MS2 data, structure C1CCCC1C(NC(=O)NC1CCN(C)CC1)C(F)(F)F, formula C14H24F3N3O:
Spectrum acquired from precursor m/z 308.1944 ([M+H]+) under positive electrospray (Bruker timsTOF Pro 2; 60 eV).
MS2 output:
{(70.0655,47); (82.0654,7); (83.0735,7); (96.0809,12); (98.0972,100); (109.0461,8); (111.0611,11)}
Ion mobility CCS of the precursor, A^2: 171.4
